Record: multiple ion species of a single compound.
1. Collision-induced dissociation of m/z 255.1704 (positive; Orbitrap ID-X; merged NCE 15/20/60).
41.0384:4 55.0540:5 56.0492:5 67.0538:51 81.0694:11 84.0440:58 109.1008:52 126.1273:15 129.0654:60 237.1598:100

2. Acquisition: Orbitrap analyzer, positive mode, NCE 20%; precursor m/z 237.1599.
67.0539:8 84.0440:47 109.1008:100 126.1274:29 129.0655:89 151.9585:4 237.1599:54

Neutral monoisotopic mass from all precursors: 254.1631 from 255.1704 as [M+H]+, 254.1632 from 237.1599 as [M+H-H2O]+.
Formula: C13H22N2O3
Fragments: from the [M+H-H2O]+ precursor, 129.0655 C5H9N2O2+, 126.1274 C8H16N+, 109.1008 C8H13+, 84.0440 C4H6NO+, 67.0539 C5H7+
Smiles: C1C(C)CCCC1(O)CNC(=O)C1CCC(=O)N1
